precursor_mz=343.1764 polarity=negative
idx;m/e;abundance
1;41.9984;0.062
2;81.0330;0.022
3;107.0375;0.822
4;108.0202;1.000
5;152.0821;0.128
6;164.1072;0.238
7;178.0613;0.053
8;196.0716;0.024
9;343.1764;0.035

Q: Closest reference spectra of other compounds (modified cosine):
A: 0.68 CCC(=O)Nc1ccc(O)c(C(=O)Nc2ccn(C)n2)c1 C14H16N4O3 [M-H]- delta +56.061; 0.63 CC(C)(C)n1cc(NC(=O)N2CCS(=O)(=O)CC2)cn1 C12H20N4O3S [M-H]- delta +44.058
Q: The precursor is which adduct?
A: [M-H]-
Q: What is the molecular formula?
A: C18H24N4O3
Q: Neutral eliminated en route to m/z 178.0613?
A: C10H15NO
Q: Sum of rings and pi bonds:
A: 9
Q: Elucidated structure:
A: c1cc(OCCCC)ccc1NC(=O)Nc1cnn(C2CCOC2)c1
Q: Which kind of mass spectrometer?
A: Orbitrap ID-X, MSn scans merged into one pseudo-MS2
Q: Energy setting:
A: NCE 20/30/40/60 merged
